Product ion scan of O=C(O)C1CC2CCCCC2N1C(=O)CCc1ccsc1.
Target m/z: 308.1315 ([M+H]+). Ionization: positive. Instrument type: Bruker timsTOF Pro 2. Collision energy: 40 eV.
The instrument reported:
124.113 [100] <C8H14N+>; 97.011 [43] <C5H5S+>; 170.118 [41] <C9H16NO2+>; 111.027 [30] <C6H7S+>; 74.024 [18] <C2H4NO2+>; 81.070 [7] <C6H9+>;
107.086 [4] <C8H11+>; 97.102 [3] <C7H13+>; 79.055 [2] <C6H7+>
CCS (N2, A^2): 168.0
